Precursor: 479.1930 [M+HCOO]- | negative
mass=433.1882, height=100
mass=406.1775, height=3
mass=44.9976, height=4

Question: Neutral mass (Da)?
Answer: 434.1954
Question: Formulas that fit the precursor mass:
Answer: C24H26N4O4 (-1.4 ppm), C13H28F2N6O8 (+2.6 ppm), C15H34N2O10S (+3.2 ppm); 76 CHNOPSFCl formulas within 5 ppm
Question: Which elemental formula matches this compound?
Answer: C24H26N4O4
Question: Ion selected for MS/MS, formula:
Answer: C25H27N4O6-
Question: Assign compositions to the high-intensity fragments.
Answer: 433.1882 C24H25N4O4-, 44.9976 CHO2-
Question: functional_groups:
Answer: ester; amide; methoxy; tertiary amine; benzene ring; pyrrolidine
Question: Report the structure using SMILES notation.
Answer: COC(=O)c1ccc(C(=O)NCc2nn(CCN3CCCC3)c(=O)c3ccccc23)cc1
Question: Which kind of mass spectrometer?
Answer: Orbitrap ID-X
Question: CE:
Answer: NCE 20
